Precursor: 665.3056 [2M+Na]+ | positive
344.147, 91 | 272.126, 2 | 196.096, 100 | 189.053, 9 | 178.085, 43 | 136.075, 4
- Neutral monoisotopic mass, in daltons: 321.1576
- Candidate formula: C17H23NO5
- Give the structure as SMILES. COc1ccccc1CC(=O)N(CCC(=O)O)CC1CCCO1
- Instrument: Bruker timsTOF Pro 2
- Collision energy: 60 eV
- Collision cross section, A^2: 246.4
